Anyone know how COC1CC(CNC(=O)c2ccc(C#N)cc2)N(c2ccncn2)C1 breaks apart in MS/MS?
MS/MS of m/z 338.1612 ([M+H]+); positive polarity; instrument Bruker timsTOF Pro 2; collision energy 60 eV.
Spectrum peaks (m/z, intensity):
strong (>30%): 102.034 [C7H4N+] 108.056 [C5H6N3+] 120.057 [C6H6N3+] 130.029 [C8H4NO+] 137.059
medium (5-30%): 80.037 [C4H4N2+] 110.048 130.041 [C7H4N3+] 133.077 [C8H9N2+] 134.073 [C7H8N3+] 146.073 [C8H8N3+] 160.088 [C9H10N3+]
